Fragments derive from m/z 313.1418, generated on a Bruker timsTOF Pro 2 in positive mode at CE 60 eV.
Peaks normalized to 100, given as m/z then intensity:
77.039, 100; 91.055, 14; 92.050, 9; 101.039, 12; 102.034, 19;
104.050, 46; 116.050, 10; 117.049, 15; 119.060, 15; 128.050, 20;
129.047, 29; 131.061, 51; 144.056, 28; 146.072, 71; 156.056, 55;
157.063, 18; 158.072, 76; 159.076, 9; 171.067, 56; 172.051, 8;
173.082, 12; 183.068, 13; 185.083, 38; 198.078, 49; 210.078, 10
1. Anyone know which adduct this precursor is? [M+H]+
2. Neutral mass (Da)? 312.1335
3. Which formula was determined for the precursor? C15H17N6O2+
4. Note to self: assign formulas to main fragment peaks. 158.072 C9H8N3+; 146.072 C8H8N3+; 77.039 C6H5+
5. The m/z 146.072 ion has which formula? C8H8N3+
6. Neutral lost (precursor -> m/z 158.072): C6H9N3O2
7. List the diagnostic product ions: 77.039 = phenyl
8. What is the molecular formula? C15H16N6O2
9. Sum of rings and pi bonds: 11
10. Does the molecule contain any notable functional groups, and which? amide, benzene ring
11. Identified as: 2-methyl-2-{3-[(4-phenyl-4H-1,2,4-triazol-3-yl)methyl]-1,2,4-oxadiazol-5-yl}propanamide
12. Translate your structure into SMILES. CC(C)(C(N)=O)c1nc(Cc2nncn2-c2ccccc2)no1
